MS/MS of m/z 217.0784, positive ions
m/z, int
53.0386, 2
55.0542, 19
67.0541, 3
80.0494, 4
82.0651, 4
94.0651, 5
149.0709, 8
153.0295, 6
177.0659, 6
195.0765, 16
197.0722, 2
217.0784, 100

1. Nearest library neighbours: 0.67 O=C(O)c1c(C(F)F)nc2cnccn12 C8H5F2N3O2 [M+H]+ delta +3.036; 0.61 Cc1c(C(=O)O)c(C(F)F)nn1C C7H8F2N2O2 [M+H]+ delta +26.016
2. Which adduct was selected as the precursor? [M+H]+
3. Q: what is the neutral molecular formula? C9H10F2N2O2
4. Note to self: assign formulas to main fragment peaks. 177.0659 C9H9N2O2+; 149.0709 C8H9N2O+; 55.0542 C4H7+
5. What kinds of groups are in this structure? carboxylic acid; imidazole
6. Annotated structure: c12nc(C(F)F)c(C(=O)O)n1CCCC2
7. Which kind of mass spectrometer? Orbitrap ID-X, MSn scans merged into one pseudo-MS2
8. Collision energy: NCE 20/40/45/60 merged
